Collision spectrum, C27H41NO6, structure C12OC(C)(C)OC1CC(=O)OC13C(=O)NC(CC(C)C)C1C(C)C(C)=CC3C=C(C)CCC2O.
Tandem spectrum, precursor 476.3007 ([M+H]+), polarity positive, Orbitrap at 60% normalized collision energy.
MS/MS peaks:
strong (>30%): 86.096 [C5H12N+] 119.085
medium (5-30%): 91.054 93.070 95.085 105.070 107.085 [C8H11+] 117.070 121.065 131.085 133.101 145.101 147.117 [C11H15+] 157.101 159.117 161.132 173.133 176.107 185.132 209.133
